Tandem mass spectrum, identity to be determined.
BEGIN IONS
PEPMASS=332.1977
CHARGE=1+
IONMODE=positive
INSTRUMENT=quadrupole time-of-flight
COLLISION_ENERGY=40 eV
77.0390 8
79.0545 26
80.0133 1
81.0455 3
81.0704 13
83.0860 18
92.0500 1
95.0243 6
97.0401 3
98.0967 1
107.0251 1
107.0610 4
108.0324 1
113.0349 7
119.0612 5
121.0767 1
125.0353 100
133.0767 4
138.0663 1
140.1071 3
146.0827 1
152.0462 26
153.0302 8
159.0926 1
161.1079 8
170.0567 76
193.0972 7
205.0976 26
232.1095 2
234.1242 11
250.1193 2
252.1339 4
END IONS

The [M+H]+ assignment implies a neutral mass of 332.1977 - 1.0073 = 331.1904 Da.
Filtering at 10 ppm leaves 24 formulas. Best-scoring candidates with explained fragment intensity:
C18H25N3O3 +2.5 ppm, 100%
C13H26ClN7O +5.1 ppm, 93%
C12H26N7O2P +5.6 ppm, 99%
Fragment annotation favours C18H25N3O3, with a +2.5 ppm error and RDBE of 8.
Can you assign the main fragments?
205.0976 C11H13N2O2+, loss of C7H13NO
170.0567 C6H8N3O3+, loss of C12H18
152.0462 C6H6N3O2+, loss of C12H20O
125.0353 C5H5N2O2+, loss of C13H21NO
79.0545 C6H7+, loss of C12H19N3O3
Cleavage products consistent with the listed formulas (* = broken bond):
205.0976 *Cn1cc(C(=O)OC2(C3CC3)CC2)cn1
170.0567 *NC(=O)Cn1cc(C(=O)O*)cn1
152.0462 *NC(=O)Cn1cc(C(*)=O)cn1
125.0353 *Cn1cc(C(=O)O*)cn1
Which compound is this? [1,1'-bi(cyclopropane)]-1-yl 1-[(cyclohexylcarbamoyl)methyl]-1H-pyrazole-4-carboxylate, C18H25N3O3, SMILES O=C(Cn1cc(C(=O)OC2(C3CC3)CC2)cn1)NC1CCCCC1.
